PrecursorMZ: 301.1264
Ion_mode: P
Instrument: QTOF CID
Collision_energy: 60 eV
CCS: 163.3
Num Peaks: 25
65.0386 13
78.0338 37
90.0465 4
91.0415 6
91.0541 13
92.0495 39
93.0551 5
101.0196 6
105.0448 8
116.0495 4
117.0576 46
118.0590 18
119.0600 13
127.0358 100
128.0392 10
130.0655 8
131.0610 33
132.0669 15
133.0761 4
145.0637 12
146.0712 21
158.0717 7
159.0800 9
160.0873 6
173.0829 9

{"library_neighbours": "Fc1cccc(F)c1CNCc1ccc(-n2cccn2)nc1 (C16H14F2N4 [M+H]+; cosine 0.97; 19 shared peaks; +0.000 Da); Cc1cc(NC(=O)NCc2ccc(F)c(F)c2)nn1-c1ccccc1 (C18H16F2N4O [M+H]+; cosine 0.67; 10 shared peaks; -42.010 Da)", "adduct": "[M+H]+", "candidate_formulas": "C10H22ClFN4OS (+1.5 ppm), C16H14F2N4 (+1.6 ppm), C8H21N4O6P (-2.5 ppm), C15H19ClF2N2 (-4.5 ppm), C11H20F3N2O2P (-7.7 ppm); 40 CHNOPSFCl formulas within 10 ppm", "formula": "C16H14F2N4", "fragments": "127.0358 C7H5F2+; 92.0495 C6H6N+; 78.0338 C5H4N+", "name": "[(2,5-difluorophenyl)methyl]({[6-(1H-pyrazol-1-yl)pyridin-3-yl]methyl})amine", "smiles": "Fc1ccc(F)c(CNCc2ccc(-n3cccn3)nc2)c1"}
